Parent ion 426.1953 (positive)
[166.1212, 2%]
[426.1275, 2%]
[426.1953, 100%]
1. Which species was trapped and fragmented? [M+H]+
2. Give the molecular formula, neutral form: C22H27N5O2S
3. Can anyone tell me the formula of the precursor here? C22H28N5O2S+
4. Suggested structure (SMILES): CCN(CC)c1ccc(N2CCN(S(=O)(=O)c3ccc4ccccc4c3)CC2)nn1
5. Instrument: Orbitrap ID-X
6. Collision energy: NCE 20%
